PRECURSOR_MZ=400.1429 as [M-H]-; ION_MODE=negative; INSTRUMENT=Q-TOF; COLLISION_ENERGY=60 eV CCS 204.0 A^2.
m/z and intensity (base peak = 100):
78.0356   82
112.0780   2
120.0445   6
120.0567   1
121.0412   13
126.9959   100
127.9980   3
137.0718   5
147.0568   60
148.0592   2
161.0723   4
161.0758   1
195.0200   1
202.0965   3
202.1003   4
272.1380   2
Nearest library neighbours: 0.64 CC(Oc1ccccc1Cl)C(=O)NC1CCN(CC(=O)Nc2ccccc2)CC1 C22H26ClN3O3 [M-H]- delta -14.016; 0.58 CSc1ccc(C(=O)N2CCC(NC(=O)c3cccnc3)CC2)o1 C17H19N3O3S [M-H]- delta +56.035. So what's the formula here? C21H24ClN3O3. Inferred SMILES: CC(C)(Oc1ccc(Cl)cc1)C(=O)N1CCC(NC(=O)c2ccncc2)CC1.
